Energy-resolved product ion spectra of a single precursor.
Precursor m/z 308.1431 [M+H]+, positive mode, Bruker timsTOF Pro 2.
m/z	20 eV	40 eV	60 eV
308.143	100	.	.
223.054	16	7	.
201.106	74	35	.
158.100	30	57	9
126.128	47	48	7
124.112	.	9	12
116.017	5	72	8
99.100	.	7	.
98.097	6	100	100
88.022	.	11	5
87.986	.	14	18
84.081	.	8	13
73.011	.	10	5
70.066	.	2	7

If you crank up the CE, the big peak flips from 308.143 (C15H22N3O2S+) to 98.097 (C6H12N+).
FRAGMENTS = 223.054 C10H11N2O2S+; 158.100 C8H16NS+; 126.128 C8H16N+; 124.112 C8H14N+; 98.097 C6H12N+; 88.022 C3H6NS+; 84.081 C5H10N+; 73.011 C3H5S+
FORMULA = C15H21N3O2S
SMILES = Cc1occc1-c1nnc(SCCCN2CCCCC2)o1
